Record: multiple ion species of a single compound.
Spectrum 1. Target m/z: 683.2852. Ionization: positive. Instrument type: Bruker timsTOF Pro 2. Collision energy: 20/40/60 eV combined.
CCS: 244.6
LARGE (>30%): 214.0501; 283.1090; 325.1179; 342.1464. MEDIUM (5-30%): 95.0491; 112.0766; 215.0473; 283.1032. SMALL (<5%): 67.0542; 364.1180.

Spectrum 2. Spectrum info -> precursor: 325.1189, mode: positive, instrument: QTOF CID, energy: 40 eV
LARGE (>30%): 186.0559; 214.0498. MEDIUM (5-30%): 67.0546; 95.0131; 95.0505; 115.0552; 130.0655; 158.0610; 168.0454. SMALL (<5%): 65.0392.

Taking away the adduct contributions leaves 341.1390 from 683.2852 as [2M+H]+, 341.1382 from 325.1189 as [M+H-NH3]+.
Formula	C18H19N3O4
Fragments	from the [M+H-NH3]+ precursor, 214.0498 C12H8NO3+; 186.0559 C11H8NO2+; 158.0610 C10H8NO+; 95.0131 C5H3O2+; 67.0546 C5H7+
Smiles	NC(=O)CC(NC(=O)c1cccc(NC(=O)c2ccco2)c1)C1CC1
